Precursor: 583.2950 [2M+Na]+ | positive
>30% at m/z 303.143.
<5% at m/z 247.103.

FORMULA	C13H20N4O3
FRAGMENTS	303.143 C13H20N4NaO3+
RDBE	6
INSTRUMENT	Bruker timsTOF Pro 2
COLLISION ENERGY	60 eV
CCS	227.1
